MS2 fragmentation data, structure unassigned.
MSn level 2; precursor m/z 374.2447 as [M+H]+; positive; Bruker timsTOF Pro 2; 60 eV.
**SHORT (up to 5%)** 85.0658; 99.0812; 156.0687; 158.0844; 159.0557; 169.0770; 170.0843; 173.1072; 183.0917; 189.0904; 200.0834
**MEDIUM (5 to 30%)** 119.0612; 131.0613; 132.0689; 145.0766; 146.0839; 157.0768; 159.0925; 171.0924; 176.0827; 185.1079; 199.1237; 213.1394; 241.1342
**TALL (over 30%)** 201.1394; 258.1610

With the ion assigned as [M+H]+, the free molecule has mass 374.2447 - 1.0073 = 373.2374.
Candidates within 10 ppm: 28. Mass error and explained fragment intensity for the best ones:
C12H33FN7O3P +2.1 ppm, 59%
C21H31N3O3 +2.4 ppm, 100%
C11H29F2N9O3 +3.4 ppm, 65%
C19H28FN7 -4.3 ppm, 95%
C17H27N9O +9.6 ppm, 100%
C17H27N9O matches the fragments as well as C21H31N3O3; still, the formula is C21H31N3O3 (+2.4 ppm, RDBE 8).
Explaining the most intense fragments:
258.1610 C15H20N3O+, loss of C6H12O2
213.1394 C14H17N2+, loss of C7H15NO3
201.1394 C13H17N2+, loss of C8H15NO3
199.1237 C13H15N2+, loss of C8H17NO3
185.1079 C12H13N2+, loss of C9H19NO3
171.0924 C11H11N2+, loss of C10H21NO3
159.0925 C10H11N2+, loss of C11H21NO3
145.0766 C9H9N2+, loss of C12H23NO3
119.0612 C7H7N2+, loss of C14H25NO3
Taken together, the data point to 2-(2-cyclohexyl-1H-1,3-benzodiazol-1-yl)-N-(4-hydroxy-1-methoxy-2-methylbutan-2-yl)acetamide (C21H31N3O3; COCC(C)(CCO)NC(=O)Cn1c(C2CCCCC2)nc2ccccc21).
